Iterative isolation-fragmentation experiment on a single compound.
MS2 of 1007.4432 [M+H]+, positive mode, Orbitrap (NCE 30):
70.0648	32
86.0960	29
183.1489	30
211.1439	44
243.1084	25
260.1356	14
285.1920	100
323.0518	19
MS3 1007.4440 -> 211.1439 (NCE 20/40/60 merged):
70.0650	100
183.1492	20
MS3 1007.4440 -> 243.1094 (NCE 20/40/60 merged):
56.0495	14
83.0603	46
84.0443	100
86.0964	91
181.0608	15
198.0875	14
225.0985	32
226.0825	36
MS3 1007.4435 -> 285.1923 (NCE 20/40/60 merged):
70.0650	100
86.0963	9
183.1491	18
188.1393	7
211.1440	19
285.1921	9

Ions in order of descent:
C43H67N12O12S2+ -(C30H42N8O9S2)-> C13H25N4O3+
Question: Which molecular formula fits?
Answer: C43H66N12O12S2
Question: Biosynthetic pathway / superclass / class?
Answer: Amino acids and Peptides; Oligopeptides
Question: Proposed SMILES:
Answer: CCC(C)C1NC(=O)C(Cc2ccc(O)cc2)NC(=O)C(N)CSSCC(C(=O)N2CCCC2C(=O)NC(CC(C)C)C(=O)NCC(N)=O)NC(=O)C(CC(N)=O)NC(=O)C(CCC(N)=O)NC1=O
Question: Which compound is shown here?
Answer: oxystin
Question: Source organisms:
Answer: Oxystelma esculentum
